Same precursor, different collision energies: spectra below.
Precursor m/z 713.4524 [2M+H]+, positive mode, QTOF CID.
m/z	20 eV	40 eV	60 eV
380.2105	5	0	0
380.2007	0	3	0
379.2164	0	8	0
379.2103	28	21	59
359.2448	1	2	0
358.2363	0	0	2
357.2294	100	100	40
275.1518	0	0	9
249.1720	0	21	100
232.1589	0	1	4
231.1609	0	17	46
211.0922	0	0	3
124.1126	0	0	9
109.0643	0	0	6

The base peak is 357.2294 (C20H29N4O2+) when the collision energy is low and 249.1720 (C13H21N4O+) when it is high.
{"fragments": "357.2294 C20H29N4O2+; 249.1720 C13H21N4O+; 231.1609 C13H19N4+", "formula": "C20H28N4O2", "smiles": "Cn1ccc(C(=O)NC2CCCC3CN(C(=O)C4CC45CCC5)CC32)n1"}
